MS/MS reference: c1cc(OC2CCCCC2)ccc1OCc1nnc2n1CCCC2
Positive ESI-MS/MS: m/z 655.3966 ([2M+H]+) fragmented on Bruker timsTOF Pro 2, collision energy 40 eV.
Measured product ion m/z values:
(136.0873, 3) <C7H10N3+>, (137.0957, 6) <C9H13O+>, (246.1246, 10) <C13H16N3O2+>,
(328.2033, 100) <C19H26N3O2+>
Ion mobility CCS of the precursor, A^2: 262.5
